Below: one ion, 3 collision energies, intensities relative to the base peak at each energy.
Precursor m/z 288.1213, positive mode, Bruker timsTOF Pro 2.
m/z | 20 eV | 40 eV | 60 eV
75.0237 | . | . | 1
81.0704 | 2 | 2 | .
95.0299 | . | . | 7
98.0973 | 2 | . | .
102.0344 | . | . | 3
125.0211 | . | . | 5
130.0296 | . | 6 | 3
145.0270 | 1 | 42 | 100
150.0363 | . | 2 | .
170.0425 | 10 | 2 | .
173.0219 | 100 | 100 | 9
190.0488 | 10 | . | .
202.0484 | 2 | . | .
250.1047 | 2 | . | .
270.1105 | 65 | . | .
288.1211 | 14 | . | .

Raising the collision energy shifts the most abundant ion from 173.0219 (C8H4F3O+) to 145.0270 (C7H4F3+).
1. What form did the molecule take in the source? [M+H]+
2. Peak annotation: 270.1105 C14H15F3NO+, 173.0219 C8H4F3O+, 145.0270 C7H4F3+
3. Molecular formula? C14H16F3NO2
4. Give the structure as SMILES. O=C(NC1CCCCC1O)c1ccccc1C(F)(F)F
5. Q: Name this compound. N-(2-hydroxycyclohexyl)-2-(trifluoromethyl)benzamide
